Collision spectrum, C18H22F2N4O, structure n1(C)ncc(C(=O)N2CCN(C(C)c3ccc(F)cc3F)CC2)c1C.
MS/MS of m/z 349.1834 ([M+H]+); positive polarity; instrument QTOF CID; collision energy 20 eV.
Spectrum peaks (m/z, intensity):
123.056 (100) C6H7N2O+
141.052 (43) C8H7F2+
209.140 (74) C10H17N4O+
349.185 (32) C18H23F2N4O+
CCS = 185.0
